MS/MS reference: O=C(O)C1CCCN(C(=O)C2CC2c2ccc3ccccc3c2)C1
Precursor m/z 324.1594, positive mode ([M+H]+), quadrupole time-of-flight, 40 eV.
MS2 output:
30-100% at m/z 167.087 / 177.071 / 195.081.
5-30% at m/z 84.081 / 112.076 / 130.087 / 152.063 / 165.071.
